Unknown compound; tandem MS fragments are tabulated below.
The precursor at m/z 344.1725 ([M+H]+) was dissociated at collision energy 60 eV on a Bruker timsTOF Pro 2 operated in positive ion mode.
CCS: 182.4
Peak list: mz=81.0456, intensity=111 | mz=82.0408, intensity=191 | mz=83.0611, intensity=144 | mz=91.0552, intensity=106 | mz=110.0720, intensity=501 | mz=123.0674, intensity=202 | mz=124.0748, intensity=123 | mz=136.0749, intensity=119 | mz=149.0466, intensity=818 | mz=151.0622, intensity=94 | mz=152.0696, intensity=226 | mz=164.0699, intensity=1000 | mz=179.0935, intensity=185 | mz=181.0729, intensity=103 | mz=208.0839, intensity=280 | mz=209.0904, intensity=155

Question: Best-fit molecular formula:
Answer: C17H21N5O3
Question: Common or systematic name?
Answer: 1,3,7-trimethyl-8-{[2-(3-methylphenoxy)ethyl]amino}-2,3,6,7-tetrahydro-1H-purine-2,6-dione
Question: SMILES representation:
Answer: Cn1c(=O)c2c(nc(NCCOc3cccc(C)c3)n2C)n(C)c1=O
